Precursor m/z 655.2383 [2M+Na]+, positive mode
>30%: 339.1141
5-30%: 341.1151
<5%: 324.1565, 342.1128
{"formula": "C17H20N2O2S", "rdbe": "9", "instrument": "Bruker timsTOF Pro 2", "collision_energy": "20/40/60 eV combined", "ccs": "249.0"}
